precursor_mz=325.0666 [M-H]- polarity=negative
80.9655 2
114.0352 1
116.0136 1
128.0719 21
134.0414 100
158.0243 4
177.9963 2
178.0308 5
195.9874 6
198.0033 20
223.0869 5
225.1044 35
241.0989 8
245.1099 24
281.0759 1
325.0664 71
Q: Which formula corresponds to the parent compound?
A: C14H15FN2O4S
Q: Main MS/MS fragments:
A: 198.0033 C8H5FNO2S-; 195.9874 C8H3FNO2S-; 134.0414 C8H5FN-; 128.0719 C6H10NO2-
Q: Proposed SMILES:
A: C1CC(C)N(S(=O)(=O)Cc2cc(C#N)ccc2F)C1C(=O)O
Q: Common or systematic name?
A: rac-(2R,5R)-1-[(5-cyano-2-fluorophenyl)methanesulfonyl]-5-methylpyrrolidine-2-carboxylic acid
Q: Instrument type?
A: Bruker timsTOF Pro 2
Q: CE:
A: 20 eV
Q: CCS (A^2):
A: 167.1
